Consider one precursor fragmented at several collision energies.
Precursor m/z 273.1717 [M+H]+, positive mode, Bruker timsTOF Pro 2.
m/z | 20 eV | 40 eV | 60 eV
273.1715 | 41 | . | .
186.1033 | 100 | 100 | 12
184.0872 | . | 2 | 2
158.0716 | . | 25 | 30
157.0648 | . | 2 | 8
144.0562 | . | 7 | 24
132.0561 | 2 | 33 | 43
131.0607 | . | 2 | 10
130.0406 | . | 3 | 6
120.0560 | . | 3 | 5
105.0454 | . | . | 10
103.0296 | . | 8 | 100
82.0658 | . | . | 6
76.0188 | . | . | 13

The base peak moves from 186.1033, C11H12N3+, at the lowest energy to 103.0296, C6H3N2+, at the highest.
{"formula": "C15H20N4O", "smiles": "N#Cc1cccc(N2CCCC2CN2CCOCC2)n1"}
